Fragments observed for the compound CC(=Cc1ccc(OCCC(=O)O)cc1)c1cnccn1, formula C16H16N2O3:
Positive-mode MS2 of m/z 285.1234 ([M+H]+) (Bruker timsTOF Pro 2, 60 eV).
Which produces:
115.054/48 (C9H7+), 119.060/19 (C7H7N2+), 127.054/21 (C10H7+), 128.062/21 (C10H8+), 154.066/17, 155.063/25, 157.075/40, 166.066/24 (C12H8N+), 167.073/49, 168.070/100 (C11H8N2+), 169.076/73 (C11H9N2+), 181.076/37 (C12H9N2+), 182.084/37, 183.092/84 (C12H11N2+), 193.077/36 (C13H9N2+), 194.083/20, 195.092/46 (C13H11N2+), 197.071/24 (C12H9N2O+), 211.087/80 (C13H11N2O+)
